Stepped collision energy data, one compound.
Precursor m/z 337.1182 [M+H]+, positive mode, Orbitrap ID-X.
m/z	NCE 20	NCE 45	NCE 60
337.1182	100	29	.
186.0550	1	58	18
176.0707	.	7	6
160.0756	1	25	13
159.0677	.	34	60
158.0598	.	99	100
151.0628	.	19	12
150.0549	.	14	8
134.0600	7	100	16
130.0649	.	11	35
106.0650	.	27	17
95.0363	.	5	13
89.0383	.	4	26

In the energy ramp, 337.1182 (C19H17N2O4+) starts as the base peak and 158.0598 (C10H8NO+) ends as it.
What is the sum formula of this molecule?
C19H16N2O4
Putative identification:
CeMMEC13
What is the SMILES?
Cn1c(=O)cc(C(=O)Nc2ccc3c(c2)OCCO3)c2ccccc21
